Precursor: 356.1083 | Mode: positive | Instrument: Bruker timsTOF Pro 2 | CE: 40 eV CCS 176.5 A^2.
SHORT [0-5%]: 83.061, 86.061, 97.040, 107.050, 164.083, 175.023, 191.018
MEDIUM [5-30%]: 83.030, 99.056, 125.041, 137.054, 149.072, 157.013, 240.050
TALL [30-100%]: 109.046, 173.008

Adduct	[M+H]+
Formula	C15H18FN3O4S
Groups	alcohol; sulfonamide; benzene ring; pyrrolidine; pyrazole; aryl fluoride
Smiles	Cc1cccc(F)c1S(=O)(=O)N1CC(O)C(Oc2cnn(C)c2)C1
